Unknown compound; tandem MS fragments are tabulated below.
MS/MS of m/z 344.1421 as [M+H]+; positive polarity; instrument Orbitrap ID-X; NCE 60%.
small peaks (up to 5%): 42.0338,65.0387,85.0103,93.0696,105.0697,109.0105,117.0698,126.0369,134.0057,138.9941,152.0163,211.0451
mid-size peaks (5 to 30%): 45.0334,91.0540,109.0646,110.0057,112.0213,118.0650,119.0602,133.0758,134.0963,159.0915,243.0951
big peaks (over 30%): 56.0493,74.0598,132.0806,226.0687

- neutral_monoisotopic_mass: 343.1354
- What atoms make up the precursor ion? C18H22N3O2S+
- Peak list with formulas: 243.0951 C14H15N2S+; 226.0687 C14H12NS+; 134.0963 C9H12N+; 132.0806 C9H10N+; 112.0213 C5H6NS+; 110.0057 C5H4NS+; 74.0598 C3H8NO+; 56.0493 C3H6N+
- What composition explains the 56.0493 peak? C3H6N+
- The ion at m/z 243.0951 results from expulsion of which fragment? C4H7NO2
- Neutral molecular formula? C18H21N3O2S
- Double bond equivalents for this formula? 10
- Functional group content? amide, alcohol, secondary amine, benzene ring, thiophene
- Any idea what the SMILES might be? Cc1ccc(C2=NN(C(=O)CNCCO)C(c3cccs3)C2)cc1
